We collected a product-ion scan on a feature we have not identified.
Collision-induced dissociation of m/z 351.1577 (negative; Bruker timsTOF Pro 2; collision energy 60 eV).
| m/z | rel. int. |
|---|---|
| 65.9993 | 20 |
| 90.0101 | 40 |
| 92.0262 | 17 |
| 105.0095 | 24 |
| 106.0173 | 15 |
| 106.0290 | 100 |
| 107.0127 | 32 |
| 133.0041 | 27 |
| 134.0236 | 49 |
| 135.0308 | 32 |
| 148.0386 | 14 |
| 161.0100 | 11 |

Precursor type [M-H]-; M(neutral) = 351.1577 + 1.0073 = 352.1650 Da.
Taking C18H20N6O2 from the 59 candidates at 10 ppm (+0.6 ppm error, RDBE 12).
Candidate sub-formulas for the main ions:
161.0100 C6HN4O2-, loss of C12H18N2
135.0308 C5H3N4O-, loss of C13H16N2O
Possible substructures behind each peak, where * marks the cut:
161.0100 *C(=O)c1n[nH]c2c(=O)[nH]cnc12
135.0308 *c1n[nH]c2c(=O)[nH]cnc12
These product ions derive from CN(Cc1ccccc1N1CCCC1)C(=O)c1n[nH]c2c(=O)[nH]cnc12, molecular formula C18H20N6O2.
